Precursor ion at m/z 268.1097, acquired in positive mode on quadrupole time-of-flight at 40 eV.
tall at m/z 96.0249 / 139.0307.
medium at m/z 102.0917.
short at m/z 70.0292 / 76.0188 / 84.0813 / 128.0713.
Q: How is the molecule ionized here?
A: [M+H]+
Q: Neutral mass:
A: 267.1019
Q: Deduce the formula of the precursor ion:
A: C12H15FN3O3+
Q: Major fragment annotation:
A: 139.0307 C6H4FN2O+; 102.0917 C5H12NO+; 96.0249 C5H3FN+
Q: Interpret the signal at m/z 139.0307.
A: C6H4FN2O+
Q: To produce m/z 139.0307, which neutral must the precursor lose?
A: C6H11NO2
Q: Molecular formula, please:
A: C12H14FN3O3
Q: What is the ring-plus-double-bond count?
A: 7
Q: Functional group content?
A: amide, pyridine, morpholine, aryl fluoride
Q: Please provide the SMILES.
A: CC1CN(C(=O)C(=O)Nc2ccc(F)cn2)CCO1
Q: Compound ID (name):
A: N-(5-fluoropyridin-2-yl)-2-(2-methylmorpholin-4-yl)-2-oxoacetamide
